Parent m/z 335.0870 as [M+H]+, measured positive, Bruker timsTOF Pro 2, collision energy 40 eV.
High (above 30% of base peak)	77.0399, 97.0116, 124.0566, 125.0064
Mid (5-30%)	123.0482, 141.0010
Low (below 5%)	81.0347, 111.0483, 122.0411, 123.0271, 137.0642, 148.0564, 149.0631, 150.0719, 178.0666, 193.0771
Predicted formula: C16H15FN2O3S. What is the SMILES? O=C1C(NS(=O)(=O)c2ccccc2)CCN1c1ccccc1F. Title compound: N-[1-(2-fluorophenyl)-2-oxopyrrolidin-3-yl]benzenesulfonamide.
